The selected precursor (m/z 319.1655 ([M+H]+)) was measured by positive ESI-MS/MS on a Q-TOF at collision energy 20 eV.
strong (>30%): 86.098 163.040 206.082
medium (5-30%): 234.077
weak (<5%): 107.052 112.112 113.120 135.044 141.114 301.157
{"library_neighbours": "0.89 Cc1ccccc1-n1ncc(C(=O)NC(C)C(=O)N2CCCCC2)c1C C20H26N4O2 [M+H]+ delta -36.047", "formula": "C17H22N2O4", "fragments": "234.077 C12H12NO4+, 206.082 C11H12NO3+, 163.040 C9H7O3+, 112.112 C7H14N+, 86.098 C5H12N+", "groups": "ester; amide; methoxy; benzene ring", "name": "methyl 4-{[1-(cyclopentylcarbamoyl)ethyl]carbamoyl}benzoate", "smiles": "COC(=O)c1ccc(C(=O)NC(C)C(=O)NC2CCCC2)cc1"}
